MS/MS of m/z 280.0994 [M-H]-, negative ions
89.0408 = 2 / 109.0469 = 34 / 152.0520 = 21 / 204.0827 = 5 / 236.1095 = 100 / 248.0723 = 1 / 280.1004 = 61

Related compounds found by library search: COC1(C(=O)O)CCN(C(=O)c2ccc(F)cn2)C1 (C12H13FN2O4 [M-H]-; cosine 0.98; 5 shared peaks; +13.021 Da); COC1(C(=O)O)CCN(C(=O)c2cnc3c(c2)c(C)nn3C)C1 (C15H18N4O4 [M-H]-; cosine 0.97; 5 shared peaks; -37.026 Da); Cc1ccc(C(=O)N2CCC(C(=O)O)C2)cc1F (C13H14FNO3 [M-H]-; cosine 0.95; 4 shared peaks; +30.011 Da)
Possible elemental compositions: C14H16FNO4 (+1.2 ppm), C10H21ClN3O2P (+2.4 ppm), C8H17FN5O3P (+4.9 ppm), C12H13F2N5O (-7.6 ppm), C12H15F4NO2 (+9.9 ppm); 26 CHNOPSFCl formulas within 10 ppm
What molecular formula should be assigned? C14H16FNO4
Which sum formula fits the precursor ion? C14H15FNO4-
RDBE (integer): 7
Predicted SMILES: c1(C(=O)N2CCC(OC)(C(=O)O)C2)cccc(F)c1C
Compound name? 1-(3-fluoro-2-methylbenzoyl)-3-methoxypyrrolidine-3-carboxylic acid
Instrument: Bruker timsTOF Pro 2
Collision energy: 20 eV
Collision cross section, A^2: 165.7
